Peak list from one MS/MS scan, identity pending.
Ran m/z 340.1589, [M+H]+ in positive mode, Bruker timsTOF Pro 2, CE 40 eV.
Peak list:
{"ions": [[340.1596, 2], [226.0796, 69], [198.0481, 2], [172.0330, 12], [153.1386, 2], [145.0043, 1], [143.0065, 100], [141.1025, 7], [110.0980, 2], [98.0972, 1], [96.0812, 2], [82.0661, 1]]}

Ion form [M+H]+; neutral M computed as 340.1589 - 1.0073 = 339.1516.
The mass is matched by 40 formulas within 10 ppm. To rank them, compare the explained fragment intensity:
C17H23ClFN3O +0.8 ppm, 100%
C16H23FN3O2P +1.3 ppm, 100%
C15H19F2N5O2 +2.8 ppm, 100%
C10H25N7O2S2 +1.5 ppm, 99%
Coverage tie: C17H23ClFN3O and C15H19F2N5O2. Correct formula C17H23ClFN3O, mass error +0.8 ppm, RDBE 7.
Explaining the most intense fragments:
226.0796 C12H14ClFN+, loss of C5H10N2O
172.0330 C8H8ClFN+, loss of C9H16N2O
143.0065 C7H5ClF+, loss of C10H19N3O
141.1025 C7H13N2O+, loss of C10H11ClFN
Substructures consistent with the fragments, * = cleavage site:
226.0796 *C1CCN(Cc2cc(F)ccc2Cl)CC1
143.0065 *Cc1cc(F)ccc1Cl
The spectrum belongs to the C17H23ClFN3O compound c1cc(F)cc(CN2CCC(N3CCCC3C(N)=O)CC2)c1Cl.
